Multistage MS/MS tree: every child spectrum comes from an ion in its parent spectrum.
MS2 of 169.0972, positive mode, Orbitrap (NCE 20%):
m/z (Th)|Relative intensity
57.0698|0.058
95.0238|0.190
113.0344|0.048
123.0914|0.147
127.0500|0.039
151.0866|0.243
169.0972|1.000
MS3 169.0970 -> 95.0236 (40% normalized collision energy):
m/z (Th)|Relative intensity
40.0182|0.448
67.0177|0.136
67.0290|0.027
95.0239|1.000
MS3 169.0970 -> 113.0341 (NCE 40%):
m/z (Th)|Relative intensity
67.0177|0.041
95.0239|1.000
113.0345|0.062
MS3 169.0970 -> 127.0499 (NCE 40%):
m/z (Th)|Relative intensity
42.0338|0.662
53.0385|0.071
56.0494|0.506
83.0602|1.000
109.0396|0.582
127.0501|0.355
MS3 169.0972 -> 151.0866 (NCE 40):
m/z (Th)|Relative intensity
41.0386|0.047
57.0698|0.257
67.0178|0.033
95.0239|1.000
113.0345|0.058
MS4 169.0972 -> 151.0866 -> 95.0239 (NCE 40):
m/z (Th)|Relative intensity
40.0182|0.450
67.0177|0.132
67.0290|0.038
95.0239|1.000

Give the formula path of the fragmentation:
C8H13N2O2+ -(C4H10O)-> C4H3N2O+
C8H13N2O2+ -(C4H8)-> C4H5N2O2+
C8H13N2O2+ -(C3H6)-> C5H7N2O2+
C8H13N2O2+ -(H2O)-> C8H11N2O+ -(C4H8)-> C4H3N2O+
Adduct	[M+H]+
Formula	C8H12N2O2
Name	1-ISOBUTYL-1H-PYRAZOLE-3-CARBOXYLIC ACID
Smiles	CC(C)Cn1ccc(C(=O)O)n1
